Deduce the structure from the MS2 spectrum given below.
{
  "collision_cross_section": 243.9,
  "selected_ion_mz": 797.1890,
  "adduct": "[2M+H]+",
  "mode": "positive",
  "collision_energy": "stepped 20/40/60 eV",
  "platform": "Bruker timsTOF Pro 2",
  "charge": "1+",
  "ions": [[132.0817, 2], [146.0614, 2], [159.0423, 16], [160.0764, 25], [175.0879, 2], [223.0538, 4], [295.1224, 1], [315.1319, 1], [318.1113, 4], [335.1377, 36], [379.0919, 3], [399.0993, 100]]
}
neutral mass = 398.0912
precursor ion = C36H35F6N4O6S2+
formula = C18H17F3N2O3S
rdbe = 10
groups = lactam; sulfonamide; benzene ring; trifluoromethyl
smiles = O=C1Cc2ccccc2N1CCNS(=O)(=O)Cc1cccc(C(F)(F)F)c1
